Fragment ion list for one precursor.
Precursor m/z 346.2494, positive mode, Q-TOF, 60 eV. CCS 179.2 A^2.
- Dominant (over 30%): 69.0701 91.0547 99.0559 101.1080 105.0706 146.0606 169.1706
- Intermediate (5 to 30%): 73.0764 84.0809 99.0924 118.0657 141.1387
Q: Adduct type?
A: [M+H]+
Q: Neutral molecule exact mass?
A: 345.2416
Q: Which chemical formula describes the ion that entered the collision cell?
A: C20H32N3O2+
Q: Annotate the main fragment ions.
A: 105.0706 C8H9+; 101.1080 C5H13N2+; 99.0559 C4H7N2O+
Q: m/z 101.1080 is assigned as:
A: C5H13N2+
Q: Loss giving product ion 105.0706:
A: C12H23N3O2
Q: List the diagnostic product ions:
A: 91.0547 = benzyl/tropylium
Q: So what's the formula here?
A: C20H31N3O2
Q: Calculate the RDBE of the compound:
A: 7
Q: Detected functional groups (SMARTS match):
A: methoxy; tertiary amine; urea; benzene ring
Q: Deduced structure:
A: C(OC)c1ccccc1CNC(=O)N1CCCN(C2CCCC2)CC1
Q: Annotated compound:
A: 4-cyclopentyl-N-{[2-(methoxymethyl)phenyl]methyl}-1,4-diazepane-1-carboxamide
